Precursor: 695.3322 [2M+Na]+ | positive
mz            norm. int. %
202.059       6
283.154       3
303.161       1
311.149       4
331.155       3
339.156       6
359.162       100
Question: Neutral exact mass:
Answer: 336.1710
Question: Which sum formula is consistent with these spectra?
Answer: C15H21FN6O2
Question: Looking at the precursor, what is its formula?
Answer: C30H42F2N12NaO4+
Question: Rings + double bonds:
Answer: 8
Question: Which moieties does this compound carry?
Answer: amide
Question: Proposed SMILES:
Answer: Cc1nnc(Cn2nnc(C(=O)NCC3CCC(F)CC3)c2C)o1
Question: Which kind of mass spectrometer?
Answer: Bruker timsTOF Pro 2
Question: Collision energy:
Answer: 20/40/60 eV combined
Question: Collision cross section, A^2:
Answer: 243.7
